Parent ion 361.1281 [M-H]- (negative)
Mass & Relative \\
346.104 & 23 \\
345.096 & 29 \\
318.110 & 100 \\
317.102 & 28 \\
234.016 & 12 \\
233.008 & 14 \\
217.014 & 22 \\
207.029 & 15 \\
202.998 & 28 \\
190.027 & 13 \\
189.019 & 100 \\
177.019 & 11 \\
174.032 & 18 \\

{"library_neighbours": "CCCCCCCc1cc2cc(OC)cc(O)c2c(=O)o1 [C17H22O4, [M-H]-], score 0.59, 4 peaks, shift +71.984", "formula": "C19H22O7", "precursor_ion": "C19H21O7-", "fragments": "346.104 C18H18O7-; 345.096 C18H17O7-; 318.110 C17H18O6-; 317.102 C17H17O6-; 189.019 C10H5O4-", "smiles": "CCCCCCOC(=O)c1cc(=O)c(O)c2c(O)c(O)c(OC)cc2c1", "name": "CU-CPT22", "instrument": "Orbitrap ID-X", "collision_energy": "45% (normalized)"}
